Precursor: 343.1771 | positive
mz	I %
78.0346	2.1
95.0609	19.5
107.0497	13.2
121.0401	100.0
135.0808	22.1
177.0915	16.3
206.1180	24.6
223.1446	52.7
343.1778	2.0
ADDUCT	[M+H]+
CANDIDATE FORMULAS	C18H22N4O3 (+1.8 ppm), C14H27FO8 (+2.4 ppm), C15H26ClF3N2O (+3.6 ppm), C13H28FN2O5P (-6.3 ppm), C15H28F2O4S (+6.4 ppm); 48 CHNOPSFCl formulas within 10 ppm
FORMULA	C18H22N4O3
PRECURSOR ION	C18H23N4O3+
RDBE	10
NAME	2-[(4-ethoxyphenyl)methyl]-3-{[(pyridin-4-yl)carbamoyl]amino}propanamide
SMILES	CCOc1ccc(CC(CNC(=O)Nc2ccncc2)C(N)=O)cc1
INSTRUMENT	Bruker timsTOF Pro 2
COLLISION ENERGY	20/40/60 eV combined
CCS	192.3
